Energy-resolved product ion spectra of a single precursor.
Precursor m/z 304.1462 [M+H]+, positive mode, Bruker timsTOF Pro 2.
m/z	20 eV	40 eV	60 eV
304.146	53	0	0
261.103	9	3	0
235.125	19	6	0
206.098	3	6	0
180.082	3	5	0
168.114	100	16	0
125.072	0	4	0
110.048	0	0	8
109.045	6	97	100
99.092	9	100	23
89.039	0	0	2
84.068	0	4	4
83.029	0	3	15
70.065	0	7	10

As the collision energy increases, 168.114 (C8H14N3O+) gives way to 109.045 (C7H6F+) as the dominant ion.
- For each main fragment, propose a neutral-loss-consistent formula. 235.125 C13H16FN2O+; 168.114 C8H14N3O+; 109.045 C7H6F+; 99.092 C5H11N2+
- Which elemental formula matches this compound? C16H18FN3O2
- Name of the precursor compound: 2-(2-fluorophenyl)-1-{4-[(1,2-oxazol-3-yl)methyl]piperazin-1-yl}ethan-1-one
- Which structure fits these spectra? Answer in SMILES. O=C(Cc1ccccc1F)N1CCN(Cc2ccon2)CC1
